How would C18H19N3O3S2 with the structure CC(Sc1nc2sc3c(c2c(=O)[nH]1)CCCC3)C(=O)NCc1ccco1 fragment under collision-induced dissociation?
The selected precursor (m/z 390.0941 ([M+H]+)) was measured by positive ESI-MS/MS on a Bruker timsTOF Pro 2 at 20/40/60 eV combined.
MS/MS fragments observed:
ABUNDANT, >30%: [206.0642 293.0418]
LESS ABUNDANT, 5-30%: [81.0335 178.0329 208.0612 265.0463 295.0384]
LOW ABUNDANCE, <5%: [205.0438 267.0428 390.0942]
Collision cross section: 194.2
